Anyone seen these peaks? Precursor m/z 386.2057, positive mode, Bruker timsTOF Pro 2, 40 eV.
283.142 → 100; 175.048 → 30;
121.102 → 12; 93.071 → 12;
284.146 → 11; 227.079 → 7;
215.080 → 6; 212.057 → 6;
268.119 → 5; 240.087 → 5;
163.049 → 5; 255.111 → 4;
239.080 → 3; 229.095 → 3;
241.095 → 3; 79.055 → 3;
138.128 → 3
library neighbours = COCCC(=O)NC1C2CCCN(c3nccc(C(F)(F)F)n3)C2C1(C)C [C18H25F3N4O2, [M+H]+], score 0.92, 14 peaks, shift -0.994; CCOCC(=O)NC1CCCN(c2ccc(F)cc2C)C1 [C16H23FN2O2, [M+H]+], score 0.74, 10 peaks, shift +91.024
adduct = [M+H]+
candidate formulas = C15H36N3O2PS2 (-0.6 ppm), C16H27F4N3O3 (-1.1 ppm), C19H26F3N3O2 (+1.8 ppm), C14H24F5N7 (-7.6 ppm); 62 CHNOPSFCl formulas within 10 ppm
formula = C19H26F3N3O2
groups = amide; methoxy; pyridine; piperidine; trifluoromethyl
smiles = FC(F)(F)c1ccc(N2CCCC3C(NC(=O)CCOC)C(C)(C)C32)nc1
